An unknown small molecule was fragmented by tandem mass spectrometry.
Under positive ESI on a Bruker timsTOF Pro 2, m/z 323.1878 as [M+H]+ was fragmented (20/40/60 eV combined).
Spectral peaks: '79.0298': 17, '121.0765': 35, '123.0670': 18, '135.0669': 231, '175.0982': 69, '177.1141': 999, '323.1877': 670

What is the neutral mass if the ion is [M+H]+? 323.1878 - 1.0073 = 322.1805 Da.
Exam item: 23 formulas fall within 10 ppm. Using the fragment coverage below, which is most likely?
C16H23FN4O2 +0.1 ppm, 100%
C17H27N2O2P -1.5 ppm, 100%
C19H22N4O +3.6 ppm, 100%
C12H19FN10 +8.4 ppm, 100%
Fragment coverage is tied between C19H22N4O and C12H19FN10; the assignment is C19H22N4O (+3.6 ppm, RDBE 11).
Assigned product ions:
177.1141 C9H13N4+, loss of C10H10O
175.0982 C9H11N4+, loss of C10H12O
135.0669 C6H7N4+, loss of C13H16O
Structure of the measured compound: 4-{1-[6-(pyrrolidin-1-yl)pyrimidin-4-yl]-1,2,3,6-tetrahydropyridin-4-yl}phenol, C19H22N4O, n1cnc(N2CC=C(c3ccc(O)cc3)CC2)cc1N1CCCC1.
